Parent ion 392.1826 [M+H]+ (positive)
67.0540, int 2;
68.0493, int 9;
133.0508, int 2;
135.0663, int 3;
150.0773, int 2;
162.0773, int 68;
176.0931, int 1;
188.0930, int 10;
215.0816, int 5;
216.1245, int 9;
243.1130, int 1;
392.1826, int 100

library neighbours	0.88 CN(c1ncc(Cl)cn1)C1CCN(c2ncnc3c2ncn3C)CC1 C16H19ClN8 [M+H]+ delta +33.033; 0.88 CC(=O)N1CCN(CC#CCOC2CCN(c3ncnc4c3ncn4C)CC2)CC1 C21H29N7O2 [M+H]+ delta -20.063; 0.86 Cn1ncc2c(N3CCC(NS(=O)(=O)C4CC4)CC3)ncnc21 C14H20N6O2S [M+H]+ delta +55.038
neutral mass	391.1757
formula	C20H21N7O2
precursor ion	C20H22N7O2+
smiles	Cn1cnc2ncnc(N3CCC(N4CC(=O)N(c5ccccc5)C4=O)CC3)c21
instrument	Orbitrap ID-X
collision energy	merged NCE 20/60
